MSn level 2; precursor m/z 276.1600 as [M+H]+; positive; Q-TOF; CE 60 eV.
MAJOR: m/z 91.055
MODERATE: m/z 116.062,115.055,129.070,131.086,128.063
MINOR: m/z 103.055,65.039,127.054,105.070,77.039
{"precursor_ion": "C16H22NO3+", "formula": "C16H21NO3", "smiles": "COC(=O)CC(C)NC(=O)C1(c2ccccc2C)CC1"}
